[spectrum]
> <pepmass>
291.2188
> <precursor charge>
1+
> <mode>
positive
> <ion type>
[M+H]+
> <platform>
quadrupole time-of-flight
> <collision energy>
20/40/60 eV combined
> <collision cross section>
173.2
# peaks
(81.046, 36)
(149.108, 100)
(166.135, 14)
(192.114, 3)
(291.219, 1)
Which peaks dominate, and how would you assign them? 192.114 C10H14N3O+; 166.135 C9H16N3+; 149.108 C9H13N2+; 81.046 C4H5N2+. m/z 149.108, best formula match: C9H13N2+. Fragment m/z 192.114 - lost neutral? C6H13N. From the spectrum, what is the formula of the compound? C16H26N4O. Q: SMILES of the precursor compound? c1cn(C2CCCC2)nc1CNC(=O)NC(CC)CC=C.
